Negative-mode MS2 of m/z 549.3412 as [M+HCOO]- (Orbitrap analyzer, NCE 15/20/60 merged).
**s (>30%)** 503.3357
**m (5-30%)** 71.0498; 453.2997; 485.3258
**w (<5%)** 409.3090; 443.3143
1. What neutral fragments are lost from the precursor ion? CH2O2 (formic acid from the adduct) to 503.3357
2. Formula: C30H48O6
3. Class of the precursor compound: Prenol lipids / Triterpenoids
4. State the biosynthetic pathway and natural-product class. Terpenoids > Triterpenoids > Ursane and Taraxastane triterpenoids
5. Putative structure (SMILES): CC1CCC2(C(=O)O)CCC3(C)C(=CCC4C5(C)CC(O)C(O)C(C)(CO)C5CCC43C)C2C1(C)O
6. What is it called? Myrianthic acid
